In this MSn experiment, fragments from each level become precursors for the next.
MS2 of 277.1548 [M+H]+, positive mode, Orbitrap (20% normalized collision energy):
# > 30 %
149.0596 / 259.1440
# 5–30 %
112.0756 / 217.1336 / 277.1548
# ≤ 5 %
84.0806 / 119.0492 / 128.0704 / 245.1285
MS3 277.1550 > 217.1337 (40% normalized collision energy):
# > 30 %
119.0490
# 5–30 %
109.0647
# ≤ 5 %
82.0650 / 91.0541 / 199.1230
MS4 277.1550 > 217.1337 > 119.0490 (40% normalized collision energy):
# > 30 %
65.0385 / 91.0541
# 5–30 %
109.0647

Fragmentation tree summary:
C15H21N2O3+ -(C2H4O2)-> C13H17N2O+ -(C5H10N2)-> C8H7O+
formula: C15H20N2O3
smiles: COCc1cccc(C(=O)NC2CCCN(C)C2=O)c1
